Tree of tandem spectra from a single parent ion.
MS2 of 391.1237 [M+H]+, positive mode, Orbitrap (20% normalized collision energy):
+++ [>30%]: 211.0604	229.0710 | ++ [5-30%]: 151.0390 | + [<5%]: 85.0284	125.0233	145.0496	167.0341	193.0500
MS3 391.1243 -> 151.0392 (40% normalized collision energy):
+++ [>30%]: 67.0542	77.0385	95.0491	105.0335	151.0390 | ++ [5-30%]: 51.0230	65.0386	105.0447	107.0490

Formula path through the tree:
C16H23O11+ -(C8H16O8)-> C8H7O3+
Provide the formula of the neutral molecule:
C16H22O11
Compound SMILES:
CC1OC(=O)CC2C(C(=O)O)=COC(OC3OC(CO)C(O)C(O)C3O)C12
The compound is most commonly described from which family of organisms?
Oleaceae
